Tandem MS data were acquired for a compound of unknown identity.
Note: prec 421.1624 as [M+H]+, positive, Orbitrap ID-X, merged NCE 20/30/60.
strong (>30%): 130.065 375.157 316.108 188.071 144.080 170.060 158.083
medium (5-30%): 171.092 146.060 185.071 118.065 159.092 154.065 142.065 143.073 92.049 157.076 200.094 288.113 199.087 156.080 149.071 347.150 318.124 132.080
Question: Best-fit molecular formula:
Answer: C21H20N6O4
Question: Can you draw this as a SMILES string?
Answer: Cn1nnc(-c2ccc(OCC(=O)NC(Cc3c[nH]c4ccccc34)C(=O)O)cc2)n1
